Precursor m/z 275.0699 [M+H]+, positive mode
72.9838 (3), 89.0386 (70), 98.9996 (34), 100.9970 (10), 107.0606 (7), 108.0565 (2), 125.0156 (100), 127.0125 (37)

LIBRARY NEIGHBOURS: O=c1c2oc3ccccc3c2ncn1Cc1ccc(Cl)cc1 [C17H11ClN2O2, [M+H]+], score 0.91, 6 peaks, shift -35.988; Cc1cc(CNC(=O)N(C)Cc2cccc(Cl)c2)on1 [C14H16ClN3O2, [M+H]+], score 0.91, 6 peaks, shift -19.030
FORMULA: C13H11ClN4O
FRAGMENTS: 125.0156 C7H6Cl+, 89.0386 C7H5+
DIAGNOSTIC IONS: 125.0156 = chlorobenzyl
GROUPS: benzene ring, pyrazole, pyrimidine, aryl chloride
SMILES: Cn1ncc2c(=O)n(Cc3cccc(Cl)c3)cnc21
NAME: 5-[(3-chlorophenyl)methyl]-1-methyl-1H,4H,5H-pyrazolo[3,4-d]pyrimidin-4-one
INSTRUMENT: Bruker timsTOF Pro 2
COLLISION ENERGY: 60 eV
CCS: 165.0
